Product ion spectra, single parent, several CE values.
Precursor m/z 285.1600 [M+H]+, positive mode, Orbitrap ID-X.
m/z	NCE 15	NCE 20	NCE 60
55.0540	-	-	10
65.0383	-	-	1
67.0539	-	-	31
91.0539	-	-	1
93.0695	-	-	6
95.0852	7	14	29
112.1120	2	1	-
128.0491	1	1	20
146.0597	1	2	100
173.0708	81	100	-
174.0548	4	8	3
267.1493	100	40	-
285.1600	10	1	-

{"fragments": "267.1493 C17H19N2O+, 173.0708 C10H9N2O+, 128.0491 C9H6N+, 95.0852 C7H11+, 67.0539 C5H7+", "formula": "C17H20N2O2", "smiles": "O=C(NCC1(O)CCCCC1)c1ccc2ccccc2n1"}
